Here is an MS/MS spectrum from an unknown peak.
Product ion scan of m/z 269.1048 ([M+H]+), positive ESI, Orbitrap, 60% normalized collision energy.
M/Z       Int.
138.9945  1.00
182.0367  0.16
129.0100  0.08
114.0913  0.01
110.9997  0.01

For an [M+H]+ ion, the uncharged species has mass 269.1048 - 1.0073 = 268.0975 Da.
Mass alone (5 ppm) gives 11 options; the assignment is C13H17ClN2O2, error -1.2 ppm, RDBE 6.
Product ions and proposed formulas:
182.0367 C9H9ClNO+, loss of morpholine (C4H9NO)
138.9945 C7H4ClO+, loss of C6H14N2O
Identity: moclobemide, C13H17ClN2O2, structure O=C(NCCN1CCOCC1)c1ccc(Cl)cc1.
What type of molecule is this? Benzene and substituted derivatives / Benzoic acids and derivatives
